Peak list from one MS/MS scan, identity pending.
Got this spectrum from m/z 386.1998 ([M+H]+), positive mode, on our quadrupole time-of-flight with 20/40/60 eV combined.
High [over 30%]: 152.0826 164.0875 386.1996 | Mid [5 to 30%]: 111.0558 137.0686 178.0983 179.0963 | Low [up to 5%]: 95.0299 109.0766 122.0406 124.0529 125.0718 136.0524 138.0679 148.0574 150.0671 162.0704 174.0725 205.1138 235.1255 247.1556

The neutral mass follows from [M+H]+ as 386.1998 - 1.0073 = 385.1925 Da.
Of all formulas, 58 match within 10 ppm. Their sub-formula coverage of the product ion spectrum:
C17H25F2N5O3 -0.1 ppm, 100%
C20H24FN5O2 +2.9 ppm, 100%
C15H25ClFN9 +5.1 ppm, 100%
C17H28FN5O2S -5.8 ppm, 100%
The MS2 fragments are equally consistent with C20H24FN5O2 and with C17H25F2N5O3; C20H24FN5O2 is the formula (+2.9 ppm, RDBE 11).
How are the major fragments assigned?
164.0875 C10H11FN+, loss of C10H14N4O2
122.0406 C7H5FN+, loss of C13H20N4O2
111.0558 C5H7N2O+, loss of C15H18FN3O
109.0766 C6H9N2+, loss of C14H16FN3O2
The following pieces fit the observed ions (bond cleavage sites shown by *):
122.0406 *CN(*)c1cccc(F)c1
111.0558 *c1cc(OC)ncn1
Identification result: 1-(3-fluorophenyl)-3-[4-(6-methoxypyrimidin-4-yl)piperazin-1-yl]piperidin-2-one (C20H24FN5O2) with SMILES COc1cc(N2CCN(C3CCCN(c4cccc(F)c4)C3=O)CC2)ncn1.
Be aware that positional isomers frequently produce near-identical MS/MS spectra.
